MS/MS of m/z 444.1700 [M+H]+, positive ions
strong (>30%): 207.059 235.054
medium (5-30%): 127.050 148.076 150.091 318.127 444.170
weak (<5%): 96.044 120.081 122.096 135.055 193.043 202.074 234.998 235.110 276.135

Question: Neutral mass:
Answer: 443.1627
Question: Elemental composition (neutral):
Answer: C21H25N5O4S
Question: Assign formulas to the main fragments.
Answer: 318.127 C16H20N3O2S+, 235.054 C11H11N2O2S+, 207.059 C10H11N2OS+, 150.091 C9H12NO+, 148.076 C9H10NO+
Question: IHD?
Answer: 12
Question: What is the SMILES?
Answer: COc1cnc(OC2CCN(C(=O)CC3CSc4nc5c(c(=O)n43)CCC5)CC2)nc1
Question: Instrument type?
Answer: Orbitrap ID-X
Question: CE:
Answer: merged NCE 20/30/60
